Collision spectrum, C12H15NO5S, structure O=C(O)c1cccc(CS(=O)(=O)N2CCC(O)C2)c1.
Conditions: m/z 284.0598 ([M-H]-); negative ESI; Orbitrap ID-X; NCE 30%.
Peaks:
63.9619; 33.4
134.0368; 3.5
149.0237; 12.6
154.0088; 2.3
155.0166; 29.5
184.0431; 6.5
212.0380; 100.0
240.0693; 3.7
284.0592; 27.4
